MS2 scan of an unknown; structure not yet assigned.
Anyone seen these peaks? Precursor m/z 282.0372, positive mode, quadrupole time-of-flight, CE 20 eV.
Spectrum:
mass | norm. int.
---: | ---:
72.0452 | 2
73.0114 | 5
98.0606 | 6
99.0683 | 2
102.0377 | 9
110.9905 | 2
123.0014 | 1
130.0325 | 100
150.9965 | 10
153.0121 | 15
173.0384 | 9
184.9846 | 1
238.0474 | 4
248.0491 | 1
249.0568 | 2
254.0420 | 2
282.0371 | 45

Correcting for [M+H]+, the parent compound comes out at 282.0372 - 1.0073 = 281.0299 Da.
The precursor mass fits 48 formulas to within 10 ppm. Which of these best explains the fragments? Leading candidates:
C11H11N3O2S2 +2.3 ppm, 99%
C10H13ClFNO3S +3.7 ppm, 99%
C9H13FNO4PS +4.4 ppm, 98%
C8H9F2N3O4S +6.2 ppm, 96%
Fragment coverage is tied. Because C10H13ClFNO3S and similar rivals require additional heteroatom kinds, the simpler C11H11N3O2S2 is chosen (+2.3 ppm; RDBE 8).
Main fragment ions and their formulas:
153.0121 C6H5N2OS+, loss of C5H7NOS
150.9965 C6H3N2OS+, loss of C5H9NOS
130.0325 C5H8NOS+, loss of C6H4N2OS
102.0377 C4H8NS+, loss of C7H4N2O2S
98.0606 C5H8NO+, loss of C6H4N2OS2
So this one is 1-methyl-3-{[5-(thiophen-2-yl)-1,3,4-oxadiazol-2-yl]sulfanyl}pyrrolidin-2-one, C11H11N3O2S2, with SMILES c1(-c2nnc(SC3CCN(C)C3=O)o2)cccs1.
